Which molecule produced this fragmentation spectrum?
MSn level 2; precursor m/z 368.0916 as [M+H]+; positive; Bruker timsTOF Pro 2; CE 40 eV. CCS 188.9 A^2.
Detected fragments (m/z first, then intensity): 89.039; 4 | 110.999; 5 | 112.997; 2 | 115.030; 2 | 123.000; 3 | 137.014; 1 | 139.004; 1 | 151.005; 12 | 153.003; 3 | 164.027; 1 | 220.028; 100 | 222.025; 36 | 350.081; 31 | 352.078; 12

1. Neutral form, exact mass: 367.0836
2. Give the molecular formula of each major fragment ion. 350.081 C18H13ClN5O+; 220.028 C10H7ClN3O+; 110.999 C6H4Cl+
3. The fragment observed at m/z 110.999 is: C6H4Cl+
4. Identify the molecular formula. C18H14ClN5O2
5. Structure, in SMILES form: Cc1nn(-c2cccc(Cl)c2)nc1C(=O)Nc1cccc2c1C(=O)NC2
